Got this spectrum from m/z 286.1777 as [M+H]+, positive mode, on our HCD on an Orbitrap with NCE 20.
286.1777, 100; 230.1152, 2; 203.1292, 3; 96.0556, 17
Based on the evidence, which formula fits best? C14H19N7. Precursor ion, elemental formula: C14H20N7+. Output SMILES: Cn1ncc(CNc2nccn3nc(C(C)(C)C)cc23)n1.
